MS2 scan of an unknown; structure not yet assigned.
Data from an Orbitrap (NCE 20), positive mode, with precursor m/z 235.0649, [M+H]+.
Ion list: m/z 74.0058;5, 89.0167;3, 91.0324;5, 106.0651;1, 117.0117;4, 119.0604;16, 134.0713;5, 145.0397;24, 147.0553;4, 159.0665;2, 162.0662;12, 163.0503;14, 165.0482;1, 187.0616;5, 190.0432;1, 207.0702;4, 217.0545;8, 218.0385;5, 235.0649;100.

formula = C10H10N4OS
groups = aniline nitrogen, thioether, benzene ring
smiles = CSc1nc(=O)c(-c2ccccc2N)n[nH]1
